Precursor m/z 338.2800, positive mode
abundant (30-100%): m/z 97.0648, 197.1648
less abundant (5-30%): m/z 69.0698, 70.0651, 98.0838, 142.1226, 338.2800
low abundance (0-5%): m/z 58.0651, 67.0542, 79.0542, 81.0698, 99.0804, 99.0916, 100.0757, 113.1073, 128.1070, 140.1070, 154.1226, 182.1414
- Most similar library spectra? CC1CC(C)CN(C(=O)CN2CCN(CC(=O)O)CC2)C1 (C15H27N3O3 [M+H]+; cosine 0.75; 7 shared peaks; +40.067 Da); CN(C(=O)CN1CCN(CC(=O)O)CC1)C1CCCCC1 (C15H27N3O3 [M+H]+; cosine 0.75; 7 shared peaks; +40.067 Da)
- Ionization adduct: [M+H]+
- Which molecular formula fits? C19H35N3O2
- Peak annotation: 197.1648 C11H21N2O+, 98.0838 C5H10N2+, 97.0648 C6H9O+
- Anyone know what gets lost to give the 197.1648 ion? C8H15NO
- Resolved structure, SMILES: CC1CCCC(NC(=O)CN2CCN(CCC3CCOC3)CC2)C1
- MS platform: Orbitrap ID-X
- Collision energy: 45% (normalized)
